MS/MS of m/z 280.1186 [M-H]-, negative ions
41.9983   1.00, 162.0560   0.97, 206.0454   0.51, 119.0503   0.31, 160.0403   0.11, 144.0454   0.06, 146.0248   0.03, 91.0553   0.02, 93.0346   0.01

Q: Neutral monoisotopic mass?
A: 281.1263
Q: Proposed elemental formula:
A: C14H19NO5
Q: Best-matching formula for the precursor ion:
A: C14H18NO5-
Q: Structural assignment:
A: CC(C)(C)OC(=O)NC(CC(=O)O)c1cccc(O)c1
Q: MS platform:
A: Orbitrap ID-X, MSn scans merged into one pseudo-MS2
Q: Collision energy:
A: NCE 15/20/40/60 merged
